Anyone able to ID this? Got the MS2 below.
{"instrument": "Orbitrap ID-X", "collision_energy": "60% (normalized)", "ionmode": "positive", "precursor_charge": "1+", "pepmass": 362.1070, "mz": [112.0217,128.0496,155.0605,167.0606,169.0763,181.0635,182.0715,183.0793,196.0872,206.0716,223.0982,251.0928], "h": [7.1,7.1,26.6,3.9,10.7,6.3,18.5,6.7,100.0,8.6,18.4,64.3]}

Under [M+H]+, neutral M equals 362.1070 - 1.0073 = 361.0997 Da.
Of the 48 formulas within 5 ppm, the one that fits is C19H15N5OS (0.0 ppm, RDBE 15).
Proposed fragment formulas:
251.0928 C14H11N4O+, loss of C5H5NS
223.0982 C13H11N4+, loss of C6H5NOS
206.0716 C13H8N3+, loss of C6H8N2OS
112.0217 C5H6NS+, loss of C14H10N4O
Structural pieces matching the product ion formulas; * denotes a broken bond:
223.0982 *Nc1nc2c(cc1*)c(C)nn2-c1ccccc1
206.0716 *c1cc2c(C)nn(-c3ccccc3)c2nc1*
Output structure Cc1nn(-c2ccccc2)c2nc3c(cc12)C(=O)NC(c1cccs1)N3, formula C19H15N5OS.
